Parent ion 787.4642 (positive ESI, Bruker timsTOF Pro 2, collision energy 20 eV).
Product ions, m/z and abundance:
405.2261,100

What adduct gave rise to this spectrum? [2M+Na]+
Calc. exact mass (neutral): 382.2369
Formula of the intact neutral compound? C22H30N4O2
Looking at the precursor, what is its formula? C44H60N8NaO4+
Main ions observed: 405.2261 C22H30N4NaO2+
